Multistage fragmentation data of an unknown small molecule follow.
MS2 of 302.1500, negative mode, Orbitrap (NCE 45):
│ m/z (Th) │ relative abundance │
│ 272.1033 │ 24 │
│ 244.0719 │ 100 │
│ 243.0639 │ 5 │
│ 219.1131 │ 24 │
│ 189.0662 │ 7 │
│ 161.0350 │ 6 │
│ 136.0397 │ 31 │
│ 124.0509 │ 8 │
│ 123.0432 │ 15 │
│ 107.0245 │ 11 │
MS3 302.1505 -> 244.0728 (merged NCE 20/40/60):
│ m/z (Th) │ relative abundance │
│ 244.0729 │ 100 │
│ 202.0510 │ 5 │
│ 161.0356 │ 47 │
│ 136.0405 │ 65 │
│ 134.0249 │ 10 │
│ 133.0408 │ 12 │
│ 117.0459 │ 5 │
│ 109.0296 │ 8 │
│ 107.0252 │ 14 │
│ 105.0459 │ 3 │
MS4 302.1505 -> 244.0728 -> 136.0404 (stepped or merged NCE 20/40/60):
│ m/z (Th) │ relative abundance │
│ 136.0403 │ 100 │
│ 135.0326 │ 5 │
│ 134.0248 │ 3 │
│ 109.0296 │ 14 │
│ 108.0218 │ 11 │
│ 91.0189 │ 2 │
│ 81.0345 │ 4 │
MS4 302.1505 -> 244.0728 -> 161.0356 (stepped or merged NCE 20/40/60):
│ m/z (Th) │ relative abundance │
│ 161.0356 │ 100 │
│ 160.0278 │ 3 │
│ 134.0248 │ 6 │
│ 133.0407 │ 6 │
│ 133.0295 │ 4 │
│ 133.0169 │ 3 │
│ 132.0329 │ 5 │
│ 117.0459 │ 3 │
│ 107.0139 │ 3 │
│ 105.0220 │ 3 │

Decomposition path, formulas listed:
C16H20N3O3- -(C4H10)-> C12H10N3O3-
Identify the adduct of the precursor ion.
[M-H]-
Based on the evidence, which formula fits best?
C16H21N3O3
Proposed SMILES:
CCOc1ccc(CNc2nc(=O)cc(C)[nH]2)cc1OCC
